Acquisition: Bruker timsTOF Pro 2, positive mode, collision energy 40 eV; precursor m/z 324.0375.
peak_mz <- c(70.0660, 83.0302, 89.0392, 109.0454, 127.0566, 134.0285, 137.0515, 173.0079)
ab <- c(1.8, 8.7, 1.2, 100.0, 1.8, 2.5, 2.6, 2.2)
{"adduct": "[M+H]+", "neutral_mass": "323.0297", "candidate_formulas": "C7H10F5N5S2 (+1.4 ppm), C11H14FNO5S2 (+1.5 ppm), C10H15FN3O2PS2 (-7.8 ppm); 84 CHNOPSFCl formulas within 10 ppm", "formula": "C11H14FNO5S2", "diagnostic_ions": "109.0454 = fluorobenzyl", "groups": "sulfone; alcohol; sulfonamide; benzene ring; aryl fluoride", "smiles": "Cc1cc(F)cc(S(=O)(=O)NC2CS(=O)(=O)CC2O)c1", "name": "rac-3-fluoro-N-[(3R,4R)-4-hydroxy-1,1-dioxo-1lambda6-thiolan-3-yl]-5-methylbenzene-1-sulfonamide"}
